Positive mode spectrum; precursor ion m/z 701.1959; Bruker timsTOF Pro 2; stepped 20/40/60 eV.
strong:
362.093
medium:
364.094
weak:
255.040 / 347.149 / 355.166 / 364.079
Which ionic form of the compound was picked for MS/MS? [2M+Na]+
Neutral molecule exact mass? 339.1041
Formula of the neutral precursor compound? C18H17N3O2S
Main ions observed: 362.093 C18H17N3NaO2S+
